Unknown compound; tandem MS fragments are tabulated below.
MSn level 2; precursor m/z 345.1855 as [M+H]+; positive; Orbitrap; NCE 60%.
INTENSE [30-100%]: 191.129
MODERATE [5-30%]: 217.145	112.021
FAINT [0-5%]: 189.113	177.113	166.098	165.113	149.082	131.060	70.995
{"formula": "C17H24N6S", "groups": "aniline nitrogen, piperazine, pyrimidine", "smiles": "CC(C)(C)c1nc2c(c(N3CCN(c4cnsn4)CC3)n1)CCC2"}
